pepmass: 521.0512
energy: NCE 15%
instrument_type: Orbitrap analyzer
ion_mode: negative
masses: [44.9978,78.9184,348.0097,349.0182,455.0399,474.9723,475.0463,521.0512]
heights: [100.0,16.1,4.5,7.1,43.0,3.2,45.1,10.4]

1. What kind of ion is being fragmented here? [M+HCOO]-
2. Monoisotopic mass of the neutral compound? 476.0547
3. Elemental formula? C22H19BrF2N2O3
4. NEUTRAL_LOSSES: CH2O2 (formic acid from the adduct) to 475.0463
5. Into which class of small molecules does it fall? Benzene and substituted derivatives / Benzoic acids and derivatives
6. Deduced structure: CNC(=O)c1ccc(C)c(-n2c(C)cc(OCc3ccc(F)cc3F)c(Br)c2=O)c1
